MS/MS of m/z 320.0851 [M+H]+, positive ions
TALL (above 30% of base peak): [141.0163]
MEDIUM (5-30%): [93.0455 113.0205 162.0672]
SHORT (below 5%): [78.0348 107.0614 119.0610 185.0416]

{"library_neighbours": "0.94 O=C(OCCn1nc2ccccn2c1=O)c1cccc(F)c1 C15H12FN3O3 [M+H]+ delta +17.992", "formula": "C15H11F2N3O3", "rdbe": "11", "smiles": "O=C(OCCn1nc2ccccn2c1=O)c1ccc(F)c(F)c1", "instrument": "Bruker timsTOF Pro 2", "collision_energy": "40 eV", "ccs": "169.5"}
